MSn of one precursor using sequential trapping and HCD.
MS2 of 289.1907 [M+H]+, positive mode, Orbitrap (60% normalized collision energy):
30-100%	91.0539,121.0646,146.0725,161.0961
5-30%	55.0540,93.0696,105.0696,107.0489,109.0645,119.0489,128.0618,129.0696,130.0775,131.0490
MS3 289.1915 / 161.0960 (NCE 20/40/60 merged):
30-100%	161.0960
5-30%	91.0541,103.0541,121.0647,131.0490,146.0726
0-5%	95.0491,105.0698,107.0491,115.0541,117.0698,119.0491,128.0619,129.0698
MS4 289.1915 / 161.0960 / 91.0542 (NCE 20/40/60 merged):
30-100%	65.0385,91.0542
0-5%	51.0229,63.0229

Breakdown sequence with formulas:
C17H25N2O2+, minus C6H12N2O gives C11H13O+, minus C4H6O gives C7H7+
Question: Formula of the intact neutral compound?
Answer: C17H24N2O2
Question: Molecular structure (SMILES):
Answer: C1CC(c2ccccc2OC)N(CC(=O)NCC2CC2)C1
